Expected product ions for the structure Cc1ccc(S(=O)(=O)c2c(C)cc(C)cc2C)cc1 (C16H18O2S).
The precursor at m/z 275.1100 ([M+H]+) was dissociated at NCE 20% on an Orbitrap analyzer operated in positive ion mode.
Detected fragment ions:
    m/z=91.0540 | rel_int=171 | ion=C7H7+
    m/z=109.0645 | rel_int=420
    m/z=119.0853 | rel_int=328 | ion=C9H11+
    m/z=135.0805 | rel_int=74
    m/z=137.0959 | rel_int=150
    m/z=139.0213 | rel_int=51 | ion=C7H7OS+
    m/z=155.0161 | rel_int=1000 | ion=C7H7O2S+
    m/z=194.9905 | rel_int=145
    m/z=215.0487 | rel_int=214
    m/z=275.1112 | rel_int=451 | ion=C16H19O2S+
